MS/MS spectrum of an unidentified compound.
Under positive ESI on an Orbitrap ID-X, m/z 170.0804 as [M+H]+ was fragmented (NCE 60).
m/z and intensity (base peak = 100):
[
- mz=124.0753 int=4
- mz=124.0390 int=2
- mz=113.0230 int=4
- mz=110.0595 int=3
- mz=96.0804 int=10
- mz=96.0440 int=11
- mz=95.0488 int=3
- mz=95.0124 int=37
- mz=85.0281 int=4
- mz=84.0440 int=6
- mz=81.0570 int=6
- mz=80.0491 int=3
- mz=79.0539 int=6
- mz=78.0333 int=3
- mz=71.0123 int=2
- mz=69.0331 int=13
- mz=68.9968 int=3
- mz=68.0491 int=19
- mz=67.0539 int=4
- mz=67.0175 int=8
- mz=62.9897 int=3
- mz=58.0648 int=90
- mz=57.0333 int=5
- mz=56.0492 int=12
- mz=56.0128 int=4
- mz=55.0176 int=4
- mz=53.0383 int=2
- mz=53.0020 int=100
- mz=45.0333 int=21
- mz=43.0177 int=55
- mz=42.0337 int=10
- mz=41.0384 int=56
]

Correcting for [M+H]+, the parent compound comes out at 170.0804 - 1.0073 = 169.0731 Da.
My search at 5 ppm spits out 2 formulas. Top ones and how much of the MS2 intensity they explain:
C6H13F2NS -3.3 ppm, 34%
C8H11NO3 -4.6 ppm, 99%
Assigning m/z 53.0020 as C3HO+ works for C8H11NO3; the same peak has no subformula in C6H13F2NS.
Chosen: C8H11NO3. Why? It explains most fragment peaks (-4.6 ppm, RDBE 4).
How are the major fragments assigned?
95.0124 C5H3O2+, loss of C3H9NO
58.0648 C3H8N+, loss of C5H4O3
53.0020 C3HO+, loss of C5H11NO2
43.0177 C2H3O+, loss of C6H9NO2
41.0384 C3H5+, loss of C5H7NO3
Interpreted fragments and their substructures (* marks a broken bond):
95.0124 *C(=O)C1(C(*)=O)CC1
58.0648 *NC1CC1
The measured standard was 1-(cyclopropylcarbamoyl)cyclopropane-1-carboxylic acid (C8H11NO3), SMILES O=C(O)C1(C(=O)NC2CC2)CC1.
